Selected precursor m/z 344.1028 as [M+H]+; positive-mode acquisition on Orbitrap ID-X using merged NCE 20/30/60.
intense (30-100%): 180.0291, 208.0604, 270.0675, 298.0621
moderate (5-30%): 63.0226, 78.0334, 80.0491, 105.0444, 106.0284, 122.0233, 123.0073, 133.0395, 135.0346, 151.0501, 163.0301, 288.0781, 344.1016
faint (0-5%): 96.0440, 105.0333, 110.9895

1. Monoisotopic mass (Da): 343.0968
2. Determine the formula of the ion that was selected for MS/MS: C17H15FN3O4+
3. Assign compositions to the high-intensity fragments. 298.0621 C15H9FN3O3+; 270.0675 C14H9FN3O2+; 163.0301 C8H4FN2O+; 106.0284 C6H4NO+; 78.0334 C5H4N+
4. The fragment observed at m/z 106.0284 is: C6H4NO+
5. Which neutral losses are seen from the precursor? C2H6O (ethanol) to 298.0621; C3H6O2 (C3H6O2 (methyl acetate or propionic acid)) to 270.0675
6. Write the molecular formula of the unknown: C17H14FN3O4
7. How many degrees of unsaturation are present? 12
8. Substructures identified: ester; benzene ring; pyridine; aryl fluoride
9. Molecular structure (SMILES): CCOC(=O)Cn1cc(-c2nc(-c3ccccc3F)no2)ccc1=O
